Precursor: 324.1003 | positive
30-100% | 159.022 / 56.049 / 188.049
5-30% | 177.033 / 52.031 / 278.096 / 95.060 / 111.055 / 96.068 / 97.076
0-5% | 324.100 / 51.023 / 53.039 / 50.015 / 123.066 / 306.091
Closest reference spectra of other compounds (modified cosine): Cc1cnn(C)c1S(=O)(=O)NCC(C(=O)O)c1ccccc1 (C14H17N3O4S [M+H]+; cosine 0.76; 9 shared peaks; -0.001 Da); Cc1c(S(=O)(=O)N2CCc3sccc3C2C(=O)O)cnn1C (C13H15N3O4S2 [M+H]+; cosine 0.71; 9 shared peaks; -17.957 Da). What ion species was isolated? [M+H]+. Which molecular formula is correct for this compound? C14H17N3O4S. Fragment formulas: 278.096 C13H16N3O2S+; 188.049 C6H10N3O2S+; 159.022 C5H7N2O2S+; 97.076 C5H9N2+; 96.068 C5H8N2+; 95.060 C5H7N2+. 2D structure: Cc1c(S(=O)(=O)NCC(C(=O)O)c2ccccc2)cnn1C. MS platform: Orbitrap ID-X, MSn scans merged into one pseudo-MS2. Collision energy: merged NCE 15/20/40/60.
